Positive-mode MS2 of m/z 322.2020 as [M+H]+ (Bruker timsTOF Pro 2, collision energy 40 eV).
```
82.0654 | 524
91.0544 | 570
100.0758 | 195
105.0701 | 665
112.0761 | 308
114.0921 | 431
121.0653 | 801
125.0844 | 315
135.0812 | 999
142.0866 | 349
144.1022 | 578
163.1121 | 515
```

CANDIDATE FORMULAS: C18H27NO4 (+2.2 ppm), C16H32FNS2 (-4.0 ppm), C12H28N5O3P (+5.4 ppm); 16 CHNOPSFCl formulas within 10 ppm
FORMULA: C18H27NO4
FRAGMENTS: 135.0812 C9H11O+; 121.0653 C8H9O+; 105.0701 C8H9+
DIAGNOSTIC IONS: 91.0544 = benzyl/tropylium
SMILES: COC1CC(CO)N(C(=O)COc2cc(C)ccc2C(C)C)C1
